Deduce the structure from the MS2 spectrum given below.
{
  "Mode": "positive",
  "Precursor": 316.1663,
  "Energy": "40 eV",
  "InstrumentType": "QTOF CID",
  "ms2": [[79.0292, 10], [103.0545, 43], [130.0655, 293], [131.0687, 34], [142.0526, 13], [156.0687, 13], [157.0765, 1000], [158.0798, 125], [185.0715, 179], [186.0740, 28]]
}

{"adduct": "[M+H]+", "formula": "C17H21N3O3", "smiles": "COC1CC(CO)N(Cc2ccc(Oc3cnccn3)cc2)C1"}
